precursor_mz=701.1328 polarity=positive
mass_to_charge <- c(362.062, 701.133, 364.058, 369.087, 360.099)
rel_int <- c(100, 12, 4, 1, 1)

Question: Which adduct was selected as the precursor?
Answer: [2M+Na]+
Question: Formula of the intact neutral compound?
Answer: C14H17N3O3S2
Question: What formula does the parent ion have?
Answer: C28H34N6NaO6S4+
Question: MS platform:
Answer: Bruker timsTOF Pro 2
Question: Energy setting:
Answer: 20 eV
Question: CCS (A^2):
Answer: 249.9
